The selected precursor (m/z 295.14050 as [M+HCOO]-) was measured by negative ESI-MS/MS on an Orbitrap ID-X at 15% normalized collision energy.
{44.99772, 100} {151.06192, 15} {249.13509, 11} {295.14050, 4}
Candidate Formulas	C7H19ClN8 (+0.7 ppm), C12H26OS2 (-0.8 ppm), C12H18N4O2 (-2.7 ppm); 4 CHNOPSFCl formulas within 5 ppm
Formula	C12H18N4O2
Smiles	n1ncccc1CNC(=O)NCCC1(O)CCC1
